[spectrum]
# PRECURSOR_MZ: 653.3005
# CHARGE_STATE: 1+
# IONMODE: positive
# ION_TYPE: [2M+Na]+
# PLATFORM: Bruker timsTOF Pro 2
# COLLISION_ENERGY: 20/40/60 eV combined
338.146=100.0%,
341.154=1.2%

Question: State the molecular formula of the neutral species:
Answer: C15H20F3N3O
